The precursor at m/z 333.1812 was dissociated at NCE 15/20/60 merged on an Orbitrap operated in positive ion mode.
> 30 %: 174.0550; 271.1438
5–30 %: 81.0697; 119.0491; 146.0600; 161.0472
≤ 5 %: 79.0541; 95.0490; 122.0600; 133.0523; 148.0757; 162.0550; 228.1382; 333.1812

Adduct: [M+H]+
Candidate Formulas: C10H26ClFN6O3 (+0.1 ppm), C9H26FN6O4P (+0.6 ppm), C18H24N2O4 (+1.0 ppm), C11H24N8O2S (-1.1 ppm), C21H23F3 (-3.8 ppm); 18 CHNOPSFCl formulas within 5 ppm
Formula: C18H24N2O4
Smiles: COc1ccc2cc(C(=O)NCC3(OCCO)CCCC3)[nH]c2c1
